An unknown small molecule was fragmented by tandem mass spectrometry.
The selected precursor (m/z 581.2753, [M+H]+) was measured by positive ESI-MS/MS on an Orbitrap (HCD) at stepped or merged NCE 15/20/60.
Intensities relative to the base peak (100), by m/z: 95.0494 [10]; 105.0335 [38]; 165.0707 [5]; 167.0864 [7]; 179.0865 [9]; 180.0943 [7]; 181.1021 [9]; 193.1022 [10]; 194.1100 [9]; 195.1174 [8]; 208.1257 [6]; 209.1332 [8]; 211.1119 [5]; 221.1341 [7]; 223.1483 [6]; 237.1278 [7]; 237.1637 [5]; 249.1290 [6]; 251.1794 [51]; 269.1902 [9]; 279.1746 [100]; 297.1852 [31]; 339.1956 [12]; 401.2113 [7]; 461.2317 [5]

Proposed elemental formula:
C33H40O9
Any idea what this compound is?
Euphorbia factor L7b
Propose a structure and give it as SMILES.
c1ccccc1C(=O)OC1C(C)CC2(OC(C)=O)C(=O)C(C)=CC3C(CC=C(COC(C)=O)C(OC(C)=O)C12)C3(C)C
Biological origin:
Euphorbia lathyris
